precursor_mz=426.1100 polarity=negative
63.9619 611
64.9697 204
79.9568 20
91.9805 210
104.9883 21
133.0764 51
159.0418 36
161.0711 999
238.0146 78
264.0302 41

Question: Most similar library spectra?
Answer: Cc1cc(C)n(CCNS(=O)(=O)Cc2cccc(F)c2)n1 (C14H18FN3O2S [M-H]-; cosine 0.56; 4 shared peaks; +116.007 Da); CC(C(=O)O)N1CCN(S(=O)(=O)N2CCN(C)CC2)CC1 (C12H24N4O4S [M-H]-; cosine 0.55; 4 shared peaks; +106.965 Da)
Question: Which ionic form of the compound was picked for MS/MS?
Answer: [M-H]-
Question: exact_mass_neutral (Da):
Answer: 427.1177
Question: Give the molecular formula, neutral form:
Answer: C19H20F3N3O3S
Question: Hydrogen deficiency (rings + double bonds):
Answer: 10
Question: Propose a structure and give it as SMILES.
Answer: c1cc(C(F)(F)F)ccc1CS(=O)(=O)NCCn1nc(C)c(-c2ccco2)c1C
Question: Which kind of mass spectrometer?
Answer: Orbitrap ID-X
Question: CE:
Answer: NCE 45
